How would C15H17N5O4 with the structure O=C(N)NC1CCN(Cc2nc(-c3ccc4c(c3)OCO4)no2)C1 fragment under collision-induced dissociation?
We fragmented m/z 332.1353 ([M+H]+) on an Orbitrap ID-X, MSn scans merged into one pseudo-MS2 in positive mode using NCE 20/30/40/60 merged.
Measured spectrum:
S (above 30% of base peak) | 82.0649 [C5H8N+] 142.0972 [C6H12N3O+]
M (5-30%) | 55.0541 [C4H7+] 70.0649 [C4H8N+] 99.0914 [C5H11N2+] 289.1299 [C14H17N4O3+] 332.1354 [C15H18N5O4+]
W (below 5%) | 67.0415 [C4H5N+] 99.0551 [C4H7N2O+] 125.0707 [C6H9N2O+]
